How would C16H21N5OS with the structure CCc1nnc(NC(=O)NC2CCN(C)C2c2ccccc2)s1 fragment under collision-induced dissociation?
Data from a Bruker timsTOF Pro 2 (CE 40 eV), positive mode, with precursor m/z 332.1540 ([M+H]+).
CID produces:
- {128.0500, 11} = C9H6N+
- {129.0703, 27} = C10H9+
- {130.0437, 24} = C4H8N3S+
- {146.0603, 11} = C9H8NO+
- {146.0968, 19} = C10H12N+
- {156.0228, 56} = C5H6N3OS+
- {160.1125, 62} = C11H14N+
- {203.1186, 100} = C12H15N2O+
Collision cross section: 183.0
